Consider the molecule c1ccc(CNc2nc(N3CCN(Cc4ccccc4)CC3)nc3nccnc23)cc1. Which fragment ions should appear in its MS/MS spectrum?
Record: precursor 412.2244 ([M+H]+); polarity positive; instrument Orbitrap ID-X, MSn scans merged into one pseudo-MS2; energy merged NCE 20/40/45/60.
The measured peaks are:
W (below 5%)	117.0696 [C9H9+], 174.0773 [C8H8N5+]
M (5-30%)	65.0384 [C5H5+], 253.1192 [C13H13N6+], 305.1509 [C17H17N6+]
S (above 30% of base peak)	91.0540 [C7H7+], 279.1352 [C15H15N6+], 412.2240 [C24H26N7+]
